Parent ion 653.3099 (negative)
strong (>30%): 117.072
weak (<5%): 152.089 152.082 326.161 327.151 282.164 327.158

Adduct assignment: [2M-H]-. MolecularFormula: C18H21N3O3. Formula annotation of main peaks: 152.082 C7H10N3O-; 117.072 C9H9-. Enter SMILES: CC(C)n1ccc(C(=O)N2CC(C(=O)O)C(c3ccccc3)C2)n1. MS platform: Bruker timsTOF Pro 2. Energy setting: 60 eV. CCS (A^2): 252.3.
